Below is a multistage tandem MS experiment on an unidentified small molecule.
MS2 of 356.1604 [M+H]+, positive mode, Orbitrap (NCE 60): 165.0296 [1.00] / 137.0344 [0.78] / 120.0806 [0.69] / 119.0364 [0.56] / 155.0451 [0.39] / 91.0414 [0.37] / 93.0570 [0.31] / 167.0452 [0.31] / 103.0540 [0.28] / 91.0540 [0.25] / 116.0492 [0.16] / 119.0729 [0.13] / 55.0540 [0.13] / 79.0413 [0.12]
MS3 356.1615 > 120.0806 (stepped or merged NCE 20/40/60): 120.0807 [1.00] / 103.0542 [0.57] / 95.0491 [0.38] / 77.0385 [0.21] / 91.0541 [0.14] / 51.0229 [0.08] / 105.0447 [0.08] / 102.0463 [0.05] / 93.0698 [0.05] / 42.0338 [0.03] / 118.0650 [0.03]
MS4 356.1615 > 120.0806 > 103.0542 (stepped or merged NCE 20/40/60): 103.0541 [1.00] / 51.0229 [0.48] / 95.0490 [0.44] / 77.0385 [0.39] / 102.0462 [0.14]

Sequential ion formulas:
C19H22N3O4+ -(C11H12N2O4)-> C8H10N+ -(H3N)-> C8H7+
1. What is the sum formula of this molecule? C19H21N3O4
2. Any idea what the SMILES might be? Cc1ncc([N+](=O)[O-])cc1C(=O)N1CC(c2ccccc2)OCC1(C)C
